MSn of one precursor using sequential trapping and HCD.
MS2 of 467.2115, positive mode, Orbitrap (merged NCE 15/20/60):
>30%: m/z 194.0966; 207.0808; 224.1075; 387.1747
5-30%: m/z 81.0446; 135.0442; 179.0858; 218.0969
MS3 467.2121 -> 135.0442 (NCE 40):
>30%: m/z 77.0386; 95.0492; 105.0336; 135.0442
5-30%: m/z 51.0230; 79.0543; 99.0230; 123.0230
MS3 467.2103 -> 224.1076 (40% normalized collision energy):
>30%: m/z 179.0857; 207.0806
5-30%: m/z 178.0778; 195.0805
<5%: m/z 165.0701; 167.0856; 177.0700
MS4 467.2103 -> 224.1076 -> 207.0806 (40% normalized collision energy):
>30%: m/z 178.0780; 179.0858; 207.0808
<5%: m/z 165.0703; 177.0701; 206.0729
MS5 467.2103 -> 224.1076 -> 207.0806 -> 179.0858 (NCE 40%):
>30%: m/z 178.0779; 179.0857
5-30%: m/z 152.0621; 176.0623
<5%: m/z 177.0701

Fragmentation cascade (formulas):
C25H31N4O3S+ -(C10H17N3O2S)-> C15H14NO+ -(H3N)-> C15H11O+ -(CO)-> C14H11+
- In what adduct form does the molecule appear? [M+H]+
- Best-fit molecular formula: C25H30N4O3S
- Predicted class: Organic acids and derivatives > Carboxylic acids and derivatives > Amino acids, peptides, and analogues
- Tentative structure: COC(=O)C(CCSC)NC(=O)c1ccc(CNCc2cnc[nH]2)cc1-c1ccccc1C
